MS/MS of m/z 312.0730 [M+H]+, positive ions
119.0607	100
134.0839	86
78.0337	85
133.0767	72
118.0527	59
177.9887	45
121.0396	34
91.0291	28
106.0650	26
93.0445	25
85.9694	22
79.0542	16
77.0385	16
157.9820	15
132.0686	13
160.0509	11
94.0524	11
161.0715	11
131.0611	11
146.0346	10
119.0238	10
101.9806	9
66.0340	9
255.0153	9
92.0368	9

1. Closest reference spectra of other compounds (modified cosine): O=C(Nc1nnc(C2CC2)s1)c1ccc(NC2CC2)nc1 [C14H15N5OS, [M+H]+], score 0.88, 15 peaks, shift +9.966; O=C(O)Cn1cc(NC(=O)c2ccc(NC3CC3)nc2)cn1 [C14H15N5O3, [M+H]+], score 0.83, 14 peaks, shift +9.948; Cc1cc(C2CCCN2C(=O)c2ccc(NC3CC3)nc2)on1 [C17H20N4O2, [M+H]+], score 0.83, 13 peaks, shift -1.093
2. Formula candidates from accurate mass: C12H11F2N5OS (+1.6 ppm), C17H8F3N3 (-4.2 ppm), C6H13F4N5O3S (-5.8 ppm); 55 CHNOPSFCl formulas within 10 ppm
3. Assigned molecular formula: C12H11F2N5OS
4. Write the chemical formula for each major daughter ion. 177.9887 C4H2F2N3OS+; 160.0509 C8H6N3O+; 157.9820 C4HFN3OS+; 121.0396 C6H5N2O+; 119.0607 C7H7N2+; 93.0445 C5H5N2+; 91.0291 C5H3N2+; 78.0337 C5H4N+
5. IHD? 9
6. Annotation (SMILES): O=C(Nc1nnc(C(F)F)s1)c1ccc(NC2CC2)nc1
7. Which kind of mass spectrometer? Bruker timsTOF Pro 2
8. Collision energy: 60 eV
9. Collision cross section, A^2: 170.5
